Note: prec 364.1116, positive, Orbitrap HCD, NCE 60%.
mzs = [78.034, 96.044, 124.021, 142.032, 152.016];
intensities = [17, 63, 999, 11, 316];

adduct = [M+H]+
neutral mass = 363.1041
candidate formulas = C20H17N3O2S (+0.5 ppm), C15H20F2NO5P (-1.1 ppm), C13H17N9S2 (-1.4 ppm), C22H18ClNO2 (+4.7 ppm); 55 CHNOPSFCl formulas within 5 ppm
formula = C20H17N3O2S
fragments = 152.016 C7H6NOS+, 124.021 C6H6NS+
smiles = O=C(CSc1ccccn1)NN=Cc1cccc(Oc2ccccc2)c1
name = N'-(3-phenoxybenzylidene)-2-(2-pyridinylsulfanyl)acetohydrazide
